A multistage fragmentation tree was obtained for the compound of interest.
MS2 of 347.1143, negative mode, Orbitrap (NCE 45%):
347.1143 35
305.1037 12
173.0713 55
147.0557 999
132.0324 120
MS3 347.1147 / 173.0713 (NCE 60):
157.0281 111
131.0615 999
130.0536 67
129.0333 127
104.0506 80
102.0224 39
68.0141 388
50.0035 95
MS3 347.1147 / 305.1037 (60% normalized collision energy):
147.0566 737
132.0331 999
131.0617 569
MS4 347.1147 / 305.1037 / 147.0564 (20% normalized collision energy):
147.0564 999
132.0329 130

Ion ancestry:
C19H15N4O3-, minus C9H6N2O2 gives C10H9N2O-
C19H15N4O3-, minus C2H2O gives C17H13N4O2-, minus C9H6N2O gives C8H7N2O-
- What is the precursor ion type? [M-H]-
- Which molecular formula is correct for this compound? C19H16N4O3
- Molecular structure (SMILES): Cc1ccc(NC(=O)c2ccc3[nH]c(=O)n(C)c3c2)cc1-c1ncco1
